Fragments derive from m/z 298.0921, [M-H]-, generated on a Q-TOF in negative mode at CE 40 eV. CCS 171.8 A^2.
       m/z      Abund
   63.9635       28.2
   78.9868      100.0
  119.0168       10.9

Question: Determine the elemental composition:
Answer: C14H18FNO3S
Question: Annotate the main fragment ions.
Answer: 119.0168 C4H7O2S-, 78.9868 CH3O2S-, 63.9635 O2S-
Question: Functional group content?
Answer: amide; sulfone; benzene ring; aryl fluoride
Question: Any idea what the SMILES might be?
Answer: Cc1cc(C(=O)NCC2(S(C)(=O)=O)CC2)cc(C)c1F
